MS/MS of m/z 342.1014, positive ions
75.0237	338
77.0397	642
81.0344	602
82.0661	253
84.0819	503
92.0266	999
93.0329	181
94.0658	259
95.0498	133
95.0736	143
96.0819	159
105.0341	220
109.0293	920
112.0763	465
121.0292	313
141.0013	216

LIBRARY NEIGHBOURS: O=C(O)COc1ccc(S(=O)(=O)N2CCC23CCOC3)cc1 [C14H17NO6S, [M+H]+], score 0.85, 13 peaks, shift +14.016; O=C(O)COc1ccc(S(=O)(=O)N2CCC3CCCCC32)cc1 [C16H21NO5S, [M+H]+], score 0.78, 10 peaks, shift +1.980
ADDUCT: [M+H]+
CANDIDATE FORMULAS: C16H21ClNO3P (-1.9 ppm), C15H19NO6S (+2.4 ppm), C24H11N3 (-3.4 ppm); 77 CHNOPSFCl formulas within 10 ppm
FORMULA: C15H19NO6S
SMILES: CC1(C)OCC2CC21NS(=O)(=O)c1ccc(OCC(=O)O)cc1
NAME: 2-[4-({2,2-dimethyl-3-oxabicyclo[3.1.0]hexan-1-yl}sulfamoyl)phenoxy]acetic acid
INSTRUMENT: Bruker timsTOF Pro 2
COLLISION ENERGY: 60 eV
CCS: 174.3
